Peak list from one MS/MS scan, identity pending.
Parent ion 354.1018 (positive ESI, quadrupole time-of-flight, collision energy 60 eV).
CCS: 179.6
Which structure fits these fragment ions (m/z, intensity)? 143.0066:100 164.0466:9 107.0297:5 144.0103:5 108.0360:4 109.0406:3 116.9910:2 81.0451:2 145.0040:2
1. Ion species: [M+H]+
2. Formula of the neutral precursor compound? C16H17ClFN3O3
3. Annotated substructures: carboxylic acid; amide; benzene ring; pyrazole; aryl fluoride; aryl chloride
4. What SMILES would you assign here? CCCN(Cc1c(F)cccc1Cl)C(=O)c1cc(C(=O)O)nn1C
